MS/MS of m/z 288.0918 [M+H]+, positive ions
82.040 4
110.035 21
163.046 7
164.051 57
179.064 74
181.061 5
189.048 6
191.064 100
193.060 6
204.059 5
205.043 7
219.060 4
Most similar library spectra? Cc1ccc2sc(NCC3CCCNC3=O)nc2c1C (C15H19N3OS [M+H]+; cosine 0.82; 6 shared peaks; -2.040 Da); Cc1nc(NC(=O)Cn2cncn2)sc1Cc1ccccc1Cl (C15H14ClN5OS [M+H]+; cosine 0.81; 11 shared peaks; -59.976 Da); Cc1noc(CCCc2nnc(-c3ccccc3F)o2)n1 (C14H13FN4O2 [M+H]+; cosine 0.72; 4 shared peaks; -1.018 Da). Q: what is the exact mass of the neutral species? 287.0841. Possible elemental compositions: C13H13N5OS (+1.5 ppm), C8H8F3N9 (-3.3 ppm), C10H11F6N3 (-4.2 ppm), C9H21NO5S2 (-5.5 ppm); 35 CHNOPSFCl formulas within 10 ppm. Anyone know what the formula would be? C13H13N5OS. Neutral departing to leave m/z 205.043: C3H5N3. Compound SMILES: Cc1cc(C)c2nc(NC(=O)Cn3cncn3)sc2c1. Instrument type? Bruker timsTOF Pro 2. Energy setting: 40 eV. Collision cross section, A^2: 170.9.
